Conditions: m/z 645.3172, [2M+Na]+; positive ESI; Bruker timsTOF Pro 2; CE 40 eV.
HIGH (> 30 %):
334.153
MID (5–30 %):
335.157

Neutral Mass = 311.1634
Formula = C18H21N3O2
Fragments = 334.153 C18H21N3NaO2+
